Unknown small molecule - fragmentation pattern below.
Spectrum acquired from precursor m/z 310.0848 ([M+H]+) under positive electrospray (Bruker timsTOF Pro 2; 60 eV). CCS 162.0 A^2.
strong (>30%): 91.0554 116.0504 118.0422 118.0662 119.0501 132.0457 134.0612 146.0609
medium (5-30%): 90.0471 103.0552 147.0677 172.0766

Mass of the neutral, [M+H]+ basis: 310.0848 - 1.0073 = 309.0775 Da
10 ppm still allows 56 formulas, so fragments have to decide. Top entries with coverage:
C14H8FN7O +0.3 ppm, 100%
C16H12ClN5 -1.9 ppm, 100%
C15H16ClNO4 +2.4 ppm, 100%
C21H11NO2 -4.7 ppm, 100%
The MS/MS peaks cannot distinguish C15H16ClNO4 from C16H12ClN5. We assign C15H16ClNO4 (+2.4 ppm error, RDBE 8).
Product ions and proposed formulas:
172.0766 C11H10NO+, loss of C4H7ClO3
146.0609 C9H8NO+, loss of C6H9ClO3
134.0612 C8H8NO+, loss of C7H9ClO3
132.0457 C8H6NO+, loss of C7H11ClO3
119.0501 C8H7O+, loss of C7H10ClNO3
118.0662 C8H8N+, loss of C7H9ClO4
116.0504 C8H6N+, loss of C7H11ClO4
103.0552 C8H7+, loss of C7H10ClNO4
91.0554 C7H7+, loss of C8H10ClNO4; benzyl/tropylium
Which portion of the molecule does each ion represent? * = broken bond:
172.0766 *C(*)(C)CN1Cc2ccccc2C1=O
146.0609 *CN1Cc2ccccc2C1=O
134.0612 *N1Cc2ccccc2C1=O
132.0457 *N1Cc2ccccc2C1=O
Structure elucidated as C=C(Cl)COC(=O)C(C)(O)CN1Cc2ccccc2C1=O; its formula is C15H16ClNO4.
